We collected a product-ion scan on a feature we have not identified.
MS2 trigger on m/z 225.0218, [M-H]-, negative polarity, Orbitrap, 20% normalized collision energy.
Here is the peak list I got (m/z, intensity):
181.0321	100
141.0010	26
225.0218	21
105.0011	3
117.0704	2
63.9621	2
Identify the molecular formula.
C10H10O4S
Which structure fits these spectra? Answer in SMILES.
c1cc(C(=O)O)ccc1S(=O)(=O)C1CC1
